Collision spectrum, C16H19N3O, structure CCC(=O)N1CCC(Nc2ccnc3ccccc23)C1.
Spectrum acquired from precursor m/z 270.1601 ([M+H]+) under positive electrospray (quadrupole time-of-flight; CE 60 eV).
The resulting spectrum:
68.0495 / 39 C4H6N+
70.0655 / 389 C4H8N+
77.0389 / 121 C6H5+
91.0544 / 66
101.0390 / 82
104.0499 / 95
117.0578 / 46
118.0652 / 121
126.0917 / 89 C7H12NO+
128.0496 / 278 C9H6N+
130.0650 / 142 C9H8N+
145.0765 / 999 C9H9N2+
156.0683 / 40 C10H8N2+
157.0768 / 53 C10H9N2+
169.0768 / 56 C11H9N2+
171.0915 / 37 C11H11N2+
183.0918 / 26 C12H11N2+
CCS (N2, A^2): 161.4
